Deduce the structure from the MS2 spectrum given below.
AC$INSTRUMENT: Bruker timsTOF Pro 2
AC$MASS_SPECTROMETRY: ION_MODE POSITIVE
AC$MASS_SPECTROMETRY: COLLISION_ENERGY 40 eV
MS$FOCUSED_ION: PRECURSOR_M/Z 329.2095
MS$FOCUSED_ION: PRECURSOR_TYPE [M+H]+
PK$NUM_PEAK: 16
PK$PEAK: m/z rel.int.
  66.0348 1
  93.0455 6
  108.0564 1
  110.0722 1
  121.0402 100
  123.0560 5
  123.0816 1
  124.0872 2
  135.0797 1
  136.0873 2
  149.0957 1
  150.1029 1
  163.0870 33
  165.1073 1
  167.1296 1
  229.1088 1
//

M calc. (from [M+H]+): 329.2095 - 1.0073 = 328.2022 Da
Candidates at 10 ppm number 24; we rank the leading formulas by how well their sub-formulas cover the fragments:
C14H25FN6O2 -0.2 ppm, 99%
C17H24N6O +3.2 ppm, 99%
C14H28N6OS -7.0 ppm, 99%
C15H29N4O2P -1.8 ppm, 98%
C9H26ClFN10 +2.4 ppm, 89%
Parsimony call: C17H24N6O (+3.2 ppm, RDBE 9) beats C14H25FN6O2, which covers the fragments equally but needs more heteroatom kinds.
Diagnostic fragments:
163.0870 C9H11N2O+, loss of C8H14N4
123.0560 C6H7N2O+, loss of C11H18N4
121.0402 C6H5N2O+, loss of C11H20N4
93.0455 C5H5N2+, loss of C12H20N4O
Solution: 5-[4-(1-methyl-1H-pyrazol-4-yl)piperazine-1-carbonyl]-N-(propan-2-yl)pyridin-2-amine (C17H24N6O), SMILES CC(C)Nc1ccc(C(=O)N2CCN(c3cnn(C)c3)CC2)cn1.
